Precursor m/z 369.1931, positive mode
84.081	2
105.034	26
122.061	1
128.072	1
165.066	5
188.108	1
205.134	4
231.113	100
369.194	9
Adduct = [M+H]+
Formula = C20H24N4O3
Fragments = 231.113 C13H15N2O2+, 165.066 C8H9N2O2+, 105.034 C7H5O+
Diagnostic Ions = 105.034 = benzoyl, 84.081 = tetrahydropyridinium (piperidine type)
Smiles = COc1ncc(C)cc1NC(=O)N1CCC(NC(=O)c2ccccc2)CC1
Instrument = Bruker timsTOF Pro 2
Collision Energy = 20 eV
Ccs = 190.6
